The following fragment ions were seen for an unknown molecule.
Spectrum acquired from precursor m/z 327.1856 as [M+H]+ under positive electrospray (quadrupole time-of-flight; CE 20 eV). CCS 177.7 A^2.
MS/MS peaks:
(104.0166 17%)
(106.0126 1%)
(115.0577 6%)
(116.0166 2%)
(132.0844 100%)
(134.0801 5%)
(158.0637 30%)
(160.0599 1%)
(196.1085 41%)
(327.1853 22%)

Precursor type [M+H]+; M(neutral) = 327.1856 - 1.0073 = 326.1783 Da.
30 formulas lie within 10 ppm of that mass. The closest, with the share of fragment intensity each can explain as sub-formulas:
C12H27FN4O3S -1.4 ppm, 79%
C15H26N4O2S +2.1 ppm, 99%
C13H31N2O3PS -3.0 ppm, 76%
C12H30N4O2S2 -8.3 ppm, 63%
The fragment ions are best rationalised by C15H26N4O2S (delta +2.1 ppm, RDBE 5).
Annotated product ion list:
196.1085 C9H14N3O2+, loss of C6H13NS
158.0637 C7H12NOS+, loss of C8H15N3O
132.0844 C6H14NS+, loss of C9H13N3O2
115.0577 C6H11S+, loss of C9H16N4O2
104.0166 C3H6NOS+, loss of C12H21N3O
Fragment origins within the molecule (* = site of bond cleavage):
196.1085 *C(=O)NCCCc1nc(C(C)C)no1
158.0637 *C(=O)N1CCSCCC1C
132.0844 *N1CCSCCC1C
115.0577 *CCSCCC(*)C
Record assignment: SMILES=CC(C)c1noc(CCCNC(=O)N2CCSCCC2C)n1; formula=C15H26N4O2S
